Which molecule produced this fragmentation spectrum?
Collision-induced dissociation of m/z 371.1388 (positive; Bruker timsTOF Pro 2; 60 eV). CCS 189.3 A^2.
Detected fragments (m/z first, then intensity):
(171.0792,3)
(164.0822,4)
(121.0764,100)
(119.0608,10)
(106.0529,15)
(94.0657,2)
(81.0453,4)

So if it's [M+H]+, the molecule itself is 371.1388 - 1.0073 = 370.1315 Da.
Formula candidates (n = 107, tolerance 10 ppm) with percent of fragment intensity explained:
C15H19F5N2O3 -0.2 ppm, 100%
C13H16F2N8O3 +0.5 ppm, 100%
C23H18N2O3 -0.6 ppm, 100%
C18H19ClN6O +1.7 ppm, 100%
Fragment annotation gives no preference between C18H19ClN6O and C23H18N2O3; C18H19ClN6O is the formula (+1.7 ppm, RDBE 12).
Fragment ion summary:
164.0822 C8H10N3O+, loss of C10H10ClN3
121.0764 C7H9N2+, loss of C11H11ClN4O
119.0608 C7H7N2+, loss of C11H13ClN4O
106.0529 C6H6N2+, loss of C12H14ClN4O
81.0453 C4H5N2+, loss of C14H15ClN4O
Taken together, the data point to Cc1cc(C)n(-c2ccc(Cl)c(C(=O)NC3CCn4ccnc4C3)n2)n1 (C18H19ClN6O).
